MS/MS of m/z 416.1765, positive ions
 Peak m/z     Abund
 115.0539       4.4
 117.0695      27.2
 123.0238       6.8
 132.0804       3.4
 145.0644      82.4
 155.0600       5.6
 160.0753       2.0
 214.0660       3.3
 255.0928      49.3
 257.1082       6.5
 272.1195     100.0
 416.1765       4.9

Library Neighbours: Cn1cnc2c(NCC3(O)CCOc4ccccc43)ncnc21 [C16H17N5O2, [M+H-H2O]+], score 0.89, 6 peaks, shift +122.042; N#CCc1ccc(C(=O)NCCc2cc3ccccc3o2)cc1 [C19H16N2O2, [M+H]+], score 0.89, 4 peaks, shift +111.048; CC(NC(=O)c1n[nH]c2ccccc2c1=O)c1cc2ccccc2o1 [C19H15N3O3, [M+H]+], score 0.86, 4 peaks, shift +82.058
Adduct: [M+H]+
Candidate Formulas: C15H20F3N9O2 (0.0 ppm), C17H32ClFNO5P (+0.4 ppm), C25H22FN3O2 (-0.9 ppm), C14H31Cl2N7OS (+1.1 ppm); 64 CHNOPSFCl formulas within 5 ppm
Formula: C25H22FN3O2
Precursor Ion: C25H23FN3O2+
Rdbe: 16
Smiles: CC(=NNC(=O)C1CC1c1ccccc1)c1cccc(NC(=O)c2ccccc2F)c1
Name: 2-fluoro-N-(3-{N-[(2-phenylcyclopropyl)carbonyl]ethanehydrazonoyl}phenyl)benzamide
Instrument: Orbitrap ID-X
Collision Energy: 30% (normalized)
